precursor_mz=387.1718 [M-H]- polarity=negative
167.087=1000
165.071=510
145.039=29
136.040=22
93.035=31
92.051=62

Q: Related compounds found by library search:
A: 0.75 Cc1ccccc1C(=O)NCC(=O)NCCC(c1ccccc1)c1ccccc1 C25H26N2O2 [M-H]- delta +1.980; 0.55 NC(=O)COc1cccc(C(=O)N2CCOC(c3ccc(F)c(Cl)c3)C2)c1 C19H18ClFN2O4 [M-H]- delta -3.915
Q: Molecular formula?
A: C24H24N2O3
Q: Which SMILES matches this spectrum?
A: c1cccc(C(c2ccccc2)C(C)NC(=O)c2ccccc2OCC(N)=O)c1
Q: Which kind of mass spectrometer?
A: Bruker timsTOF Pro 2
Q: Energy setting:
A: 60 eV
Q: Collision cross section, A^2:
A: 196.2
